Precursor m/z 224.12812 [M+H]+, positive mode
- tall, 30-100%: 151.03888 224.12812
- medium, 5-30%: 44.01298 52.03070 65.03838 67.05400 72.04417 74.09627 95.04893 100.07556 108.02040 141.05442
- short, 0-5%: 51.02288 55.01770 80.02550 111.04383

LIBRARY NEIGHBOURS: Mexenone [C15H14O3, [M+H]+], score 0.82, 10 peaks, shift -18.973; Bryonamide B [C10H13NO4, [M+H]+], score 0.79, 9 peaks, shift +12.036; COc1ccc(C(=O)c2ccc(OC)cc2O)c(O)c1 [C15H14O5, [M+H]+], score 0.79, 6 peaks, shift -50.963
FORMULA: C12H17NO3
FRAGMENTS: 151.03888 C8H7O3+; 108.02040 C6H4O2+; 100.07556 C5H10NO+; 95.04893 C6H7O+; 74.09627 C4H12N+; 72.04417 C3H6NO+; 67.05400 C5H7+; 65.03838 C5H5+
GROUPS: amide; phenol; methoxy; benzene ring
SMILES: CCN(CC)C(=O)c1ccc(O)c(OC)c1
NAME: Ethamivan
INSTRUMENT: Orbitrap ID-X, MSn scans merged into one pseudo-MS2
COLLISION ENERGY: merged NCE 20/30/40/60
